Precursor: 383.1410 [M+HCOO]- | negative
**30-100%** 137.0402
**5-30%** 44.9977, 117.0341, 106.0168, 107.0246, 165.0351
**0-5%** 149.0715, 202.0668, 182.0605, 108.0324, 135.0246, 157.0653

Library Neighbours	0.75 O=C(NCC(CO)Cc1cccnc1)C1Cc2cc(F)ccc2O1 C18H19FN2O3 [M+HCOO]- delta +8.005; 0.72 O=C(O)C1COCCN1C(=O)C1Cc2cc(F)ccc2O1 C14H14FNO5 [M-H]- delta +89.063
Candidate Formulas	C17H23ClF4 (+1.1 ppm), C22H23ClO (-2.8 ppm), C14H25Cl2FN4 (-3.6 ppm), C13H16F2N8O (+3.8 ppm), C17H20F2N2O3 (-4.1 ppm); 28 CHNOPSFCl formulas within 5 ppm
Formula	C17H20F2N2O3
Fragments	149.0715 C8H9N2O-; 107.0246 C5H3N2O-; 106.0168 C5H2N2O-
Smiles	c1cc(F)c(C2(NC(=O)C3CCC(=O)N3C(C)C)COC2)c(F)c1
Instrument	Orbitrap ID-X
Collision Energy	60% (normalized)
